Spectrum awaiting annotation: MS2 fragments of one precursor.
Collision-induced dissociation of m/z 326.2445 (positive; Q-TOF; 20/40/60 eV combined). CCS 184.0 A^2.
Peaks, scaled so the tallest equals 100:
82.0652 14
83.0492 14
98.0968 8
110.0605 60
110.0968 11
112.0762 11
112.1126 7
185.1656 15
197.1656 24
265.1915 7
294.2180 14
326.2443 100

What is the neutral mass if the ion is [M+H]+? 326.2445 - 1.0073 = 325.2372 Da.
Formula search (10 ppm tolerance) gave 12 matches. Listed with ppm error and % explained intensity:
C10H31N9OS 0.0 ppm, 28%
C17H31N3O3 +2.1 ppm, 100%
C11H32N7O2P +5.3 ppm, 28%
C10H28FN9O2 +6.8 ppm, 28%
best_formula=C17H31N3O3 ppm_error=+2.1 rdbe=4
Sub-formulas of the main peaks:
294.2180 C16H28N3O2+, loss of methanol (CH4O)
197.1656 C11H21N2O+, loss of C6H11NO2
185.1656 C10H21N2O+, loss of C7H11NO2
110.0605 C6H8NO+, loss of C11H24N2O2
83.0492 C5H7O+, loss of C12H25N3O2
Q: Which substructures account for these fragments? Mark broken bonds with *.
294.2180 *CC1(C(=O)N2CC(CC)C(N3CCOCC3)C2)CCNC1
197.1656 *C1CN(C(=O)C2(*)CCNC2)CC1CC
185.1656 *N1CC(CC)C(N2CCOCC2)C1
110.0605 *CC1(C(*)=O)CCNC1
Spectrum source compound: CCC1CN(C(=O)C2(COC)CCNC2)CC1N1CCOCC1, C17H31N3O3.
